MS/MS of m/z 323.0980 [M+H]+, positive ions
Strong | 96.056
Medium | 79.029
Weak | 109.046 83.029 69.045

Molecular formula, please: C14H15FN4O2S. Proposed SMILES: Cc1cc(F)cc(S(=O)(=O)Nc2ccn(CCCC#N)n2)c1. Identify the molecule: N-[1-(3-cyanopropyl)-1H-pyrazol-3-yl]-3-fluoro-5-methylbenzene-1-sulfonamide. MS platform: Bruker timsTOF Pro 2. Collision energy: 60 eV. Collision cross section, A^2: 172.0.
